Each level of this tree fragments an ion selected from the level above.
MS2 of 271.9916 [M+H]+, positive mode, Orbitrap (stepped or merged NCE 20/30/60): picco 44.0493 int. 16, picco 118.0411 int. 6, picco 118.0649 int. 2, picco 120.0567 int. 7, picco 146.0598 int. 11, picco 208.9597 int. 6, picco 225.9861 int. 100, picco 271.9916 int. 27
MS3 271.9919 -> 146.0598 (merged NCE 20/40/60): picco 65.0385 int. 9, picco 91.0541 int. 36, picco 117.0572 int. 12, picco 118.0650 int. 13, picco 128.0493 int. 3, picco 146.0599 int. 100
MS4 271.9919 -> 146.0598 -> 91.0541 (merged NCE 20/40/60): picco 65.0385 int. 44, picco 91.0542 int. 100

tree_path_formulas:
C10H11BrNO3+ -(CH3BrO2)-> C9H8NO+ -(C2HNO)-> C7H7+
Question: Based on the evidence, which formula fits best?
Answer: C10H10BrNO3
Question: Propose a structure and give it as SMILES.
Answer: O=C(O)C1NCCOc2ccc(Br)cc21
